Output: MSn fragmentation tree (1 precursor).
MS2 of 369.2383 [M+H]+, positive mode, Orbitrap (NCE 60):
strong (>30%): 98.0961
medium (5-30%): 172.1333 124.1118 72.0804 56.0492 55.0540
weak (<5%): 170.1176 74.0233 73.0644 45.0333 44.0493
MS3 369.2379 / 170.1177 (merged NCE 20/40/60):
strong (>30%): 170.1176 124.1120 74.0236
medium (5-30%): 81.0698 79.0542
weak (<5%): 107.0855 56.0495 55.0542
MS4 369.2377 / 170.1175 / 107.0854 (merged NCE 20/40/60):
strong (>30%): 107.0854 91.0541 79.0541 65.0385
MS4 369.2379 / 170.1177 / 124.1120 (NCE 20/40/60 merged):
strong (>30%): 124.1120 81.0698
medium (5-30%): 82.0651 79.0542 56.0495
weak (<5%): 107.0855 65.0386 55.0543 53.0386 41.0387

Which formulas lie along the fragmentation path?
C19H33N2O5+, minus C10H17NO3 gives C9H16NO2+, minus CH5NO2 gives C8H11+
C19H33N2O5+, minus C10H17NO3 gives C9H16NO2+, minus CH2O2 gives C8H14N+
1. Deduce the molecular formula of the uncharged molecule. C19H32N2O5
2. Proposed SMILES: CCCC(NC(C)C(=O)N1C(C(=O)O)CC2CCCCC21)C(=O)OCC
3. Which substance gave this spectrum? Perindopril
